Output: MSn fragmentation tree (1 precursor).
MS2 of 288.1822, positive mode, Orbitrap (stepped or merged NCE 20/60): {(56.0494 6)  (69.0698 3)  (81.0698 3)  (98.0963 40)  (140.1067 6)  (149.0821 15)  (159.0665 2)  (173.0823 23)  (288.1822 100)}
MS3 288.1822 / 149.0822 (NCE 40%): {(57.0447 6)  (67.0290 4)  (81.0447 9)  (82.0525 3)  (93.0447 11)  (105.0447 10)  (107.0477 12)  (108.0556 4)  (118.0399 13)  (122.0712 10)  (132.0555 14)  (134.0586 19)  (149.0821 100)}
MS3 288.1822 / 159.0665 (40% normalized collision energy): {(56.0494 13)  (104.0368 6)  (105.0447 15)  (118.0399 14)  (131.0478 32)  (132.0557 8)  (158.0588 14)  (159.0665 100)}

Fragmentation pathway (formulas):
C15H22N5O+, minus C8H13NO gives C7H9N4+
C15H22N5O+, minus C7H15NO gives C8H7N4+
{"adduct": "[M+H]+", "formula": "C15H21N5O", "smiles": "CC(=O)N1CCC(C)C(N(C)c2ncnc3[nH]ccc23)C1"}
